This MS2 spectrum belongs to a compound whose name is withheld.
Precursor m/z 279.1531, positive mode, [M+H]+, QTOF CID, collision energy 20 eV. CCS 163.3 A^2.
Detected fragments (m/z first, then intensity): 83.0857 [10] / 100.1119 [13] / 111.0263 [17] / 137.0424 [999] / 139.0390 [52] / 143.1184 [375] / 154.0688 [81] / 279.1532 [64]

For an [M+H]+ ion, the uncharged species has mass 279.1531 - 1.0073 = 278.1458 Da.
Mass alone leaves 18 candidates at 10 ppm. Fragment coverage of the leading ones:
C15H22N2OS +1.9 ppm, 97%
C12H23FN2O2S -2.2 ppm, 32%
C8H19FN8S +7.5 ppm, 72%
With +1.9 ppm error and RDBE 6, C15H22N2OS fits the fragments better than the alternatives.
Breaking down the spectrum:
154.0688 C8H12NS+, loss of C7H11NO
143.1184 C7H15N2O+, loss of C8H8S
137.0424 C8H9S+, loss of C7H14N2O
Bond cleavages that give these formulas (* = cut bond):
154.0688 *NC1CCCc2sccc21
143.1184 *NC(=O)NC1(CC)CCC1
137.0424 *C1CCCc2sccc21
Candidate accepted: CCC1(NC(=O)NC2CCCc3sccc32)CCC1, C15H22N2OS.
